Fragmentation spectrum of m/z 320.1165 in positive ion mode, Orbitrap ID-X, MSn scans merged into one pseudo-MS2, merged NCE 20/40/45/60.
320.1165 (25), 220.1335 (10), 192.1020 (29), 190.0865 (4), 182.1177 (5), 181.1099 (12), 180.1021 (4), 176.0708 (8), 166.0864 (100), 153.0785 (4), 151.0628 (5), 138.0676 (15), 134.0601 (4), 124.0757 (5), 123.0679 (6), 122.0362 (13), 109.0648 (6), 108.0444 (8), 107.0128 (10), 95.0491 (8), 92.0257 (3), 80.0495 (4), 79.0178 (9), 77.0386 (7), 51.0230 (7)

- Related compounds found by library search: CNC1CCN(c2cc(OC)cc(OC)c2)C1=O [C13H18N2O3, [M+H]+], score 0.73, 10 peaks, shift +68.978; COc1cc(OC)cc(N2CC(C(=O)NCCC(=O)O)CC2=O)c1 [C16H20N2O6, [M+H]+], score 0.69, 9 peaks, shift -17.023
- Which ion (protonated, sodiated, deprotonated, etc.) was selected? [M+H]+
- Possible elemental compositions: C13H21NO6S (+0.8 ppm), C13H19ClFN3O3 (-2.1 ppm), C10H22FNO7S (-2.8 ppm), C15H23Cl2NO2 (-4.3 ppm); 25 CHNOPSFCl formulas within 5 ppm
- Based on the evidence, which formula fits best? C13H21NO6S
- Formula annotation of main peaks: 192.1020 C11H14NO2+, 166.0864 C9H12NO2+, 138.0676 C8H10O2+
- Substructure-indicative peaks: 77.0386 = phenyl
- Which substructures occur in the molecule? alcohol, methoxy, aniline nitrogen, sulfonic acid, benzene ring
- Propose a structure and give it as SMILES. CCN(CC(O)CS(=O)(=O)O)c1cc(OC)cc(OC)c1
- Record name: DAOS
